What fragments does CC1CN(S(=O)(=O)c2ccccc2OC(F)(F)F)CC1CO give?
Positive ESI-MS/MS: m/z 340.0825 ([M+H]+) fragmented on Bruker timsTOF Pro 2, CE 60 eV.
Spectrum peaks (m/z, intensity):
#ProductMz	Abund	Annotation
72.046	0.03	C3H6NO+
74.016	0.12
75.024	0.35
80.050	0.06
82.066	0.08	C5H8N+
83.030	0.13
92.026	0.18	C6H4O+
94.066	0.03
95.030	1.00
96.081	0.10	C6H10N+
100.076	0.05	C5H10NO+
111.024	0.11
114.092	0.04	C6H12NO+
115.001	0.03
123.036	0.03	C3H9NO2S+
158.018	0.07
